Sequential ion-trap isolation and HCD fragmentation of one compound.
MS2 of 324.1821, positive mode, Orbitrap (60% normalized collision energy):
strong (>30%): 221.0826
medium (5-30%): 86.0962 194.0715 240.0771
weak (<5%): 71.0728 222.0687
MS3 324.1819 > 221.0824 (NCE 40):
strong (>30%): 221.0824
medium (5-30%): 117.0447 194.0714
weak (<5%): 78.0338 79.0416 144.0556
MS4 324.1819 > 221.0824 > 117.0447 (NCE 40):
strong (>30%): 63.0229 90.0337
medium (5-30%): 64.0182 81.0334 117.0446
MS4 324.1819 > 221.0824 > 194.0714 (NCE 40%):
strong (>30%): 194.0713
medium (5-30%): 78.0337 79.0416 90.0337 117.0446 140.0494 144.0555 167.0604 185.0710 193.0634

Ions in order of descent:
C18H22N5O+ -(C5H13NO)-> C13H9N4+ -(C6H4N2)-> C7H5N2+
C18H22N5O+ -(C5H13NO)-> C13H9N4+ -(CHN)-> C12H8N3+
1. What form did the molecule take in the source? [M+H]+
2. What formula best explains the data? C18H21N5O
3. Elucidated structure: CC(CN(C)C)NC(=O)c1cccc2[nH]c(-c3ccncc3)nc12
